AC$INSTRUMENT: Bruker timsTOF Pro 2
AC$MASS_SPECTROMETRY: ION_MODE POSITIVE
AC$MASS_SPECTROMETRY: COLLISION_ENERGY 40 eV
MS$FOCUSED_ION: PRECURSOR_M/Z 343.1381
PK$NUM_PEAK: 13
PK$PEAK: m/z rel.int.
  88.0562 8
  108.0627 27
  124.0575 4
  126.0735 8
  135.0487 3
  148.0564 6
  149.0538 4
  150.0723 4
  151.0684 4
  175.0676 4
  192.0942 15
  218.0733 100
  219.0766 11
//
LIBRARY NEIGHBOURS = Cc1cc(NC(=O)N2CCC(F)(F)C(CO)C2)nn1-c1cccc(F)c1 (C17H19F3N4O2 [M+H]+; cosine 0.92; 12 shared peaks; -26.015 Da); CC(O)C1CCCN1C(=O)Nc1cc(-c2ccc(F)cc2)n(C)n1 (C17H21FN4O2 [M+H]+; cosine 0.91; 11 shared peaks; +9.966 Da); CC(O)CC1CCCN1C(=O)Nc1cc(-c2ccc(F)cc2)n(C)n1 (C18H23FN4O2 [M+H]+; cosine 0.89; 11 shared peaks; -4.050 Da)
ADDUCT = [M+H]+
CANDIDATE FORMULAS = C15H17F3N4O2 (+1.4 ppm), C11H24Cl2N6O2 (-8.6 ppm), C14H19FN4O5 (-9.1 ppm); 70 CHNOPSFCl formulas within 10 ppm
FORMULA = C15H17F3N4O2
FRAGMENTS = 218.0733 C8H10F2N3O2+, 108.0627 C4H8F2N+, 88.0562 C4H7FN+
RDBE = 8
SMILES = Cc1cc(NC(=O)N(CCO)CC(F)F)nn1-c1cccc(F)c1
